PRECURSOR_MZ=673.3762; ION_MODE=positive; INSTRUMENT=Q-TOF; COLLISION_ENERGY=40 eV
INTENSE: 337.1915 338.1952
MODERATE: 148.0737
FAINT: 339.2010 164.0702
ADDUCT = [2M+H]+
FORMULA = C21H24N2O2
FRAGMENTS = 337.1915 C21H25N2O2+
SMILES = O=C(Cc1ccc2c(c1)CCCC2)NC1CCCc2[nH]c(=O)ccc21
